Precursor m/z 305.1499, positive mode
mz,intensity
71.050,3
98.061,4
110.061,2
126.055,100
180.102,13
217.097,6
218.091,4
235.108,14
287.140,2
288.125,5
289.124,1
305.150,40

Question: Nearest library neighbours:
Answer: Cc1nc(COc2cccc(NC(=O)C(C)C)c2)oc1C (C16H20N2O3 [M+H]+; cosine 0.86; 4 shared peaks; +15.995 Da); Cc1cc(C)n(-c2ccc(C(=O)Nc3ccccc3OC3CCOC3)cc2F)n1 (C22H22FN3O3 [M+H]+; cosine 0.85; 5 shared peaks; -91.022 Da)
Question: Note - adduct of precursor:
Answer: [M+H]+
Question: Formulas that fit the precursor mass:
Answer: C16H20N2O4 (+1.0 ppm), C13H21FN2O5 (-2.7 ppm), C12H24F3O3P (+3.6 ppm); 29 CHNOPSFCl formulas within 10 ppm
Question: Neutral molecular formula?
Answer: C16H20N2O4
Question: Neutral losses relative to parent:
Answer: H3N (ammonia) to 288.125
Question: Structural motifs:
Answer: amide; lactam; benzene ring
Question: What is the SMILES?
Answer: O=C1CC(C(=O)Nc2ccccc2OC2CCOC2)CCN1
Question: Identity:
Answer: 2-oxo-N-[2-(oxolan-3-yloxy)phenyl]piperidine-4-carboxamide
Question: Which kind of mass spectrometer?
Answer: Bruker timsTOF Pro 2
Question: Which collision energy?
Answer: 20 eV
Question: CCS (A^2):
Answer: 164.3
